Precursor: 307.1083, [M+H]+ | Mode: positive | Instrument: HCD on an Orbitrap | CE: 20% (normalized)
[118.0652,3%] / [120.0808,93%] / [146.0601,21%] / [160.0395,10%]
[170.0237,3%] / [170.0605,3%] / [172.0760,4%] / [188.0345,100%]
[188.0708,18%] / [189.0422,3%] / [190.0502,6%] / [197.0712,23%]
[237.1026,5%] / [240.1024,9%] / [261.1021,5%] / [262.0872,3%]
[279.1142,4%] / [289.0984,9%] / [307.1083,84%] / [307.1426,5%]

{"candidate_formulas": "C9H16FN6O3P (+1.5 ppm), C18H14N2O3 (+1.9 ppm), C8H20F2N4O2S2 (+4.7 ppm); 26 CHNOPSFCl formulas within 5 ppm", "formula": "C18H14N2O3", "fragments": "197.0712 C12H9N2O+; 188.0345 C10H6NO3+; 120.0808 C8H10N+", "smiles": "N#CC(=Cc1ccc(O)c(O)c1)C(=O)N1CCc2ccccc21", "name": "Tyrphostin AG 528"}
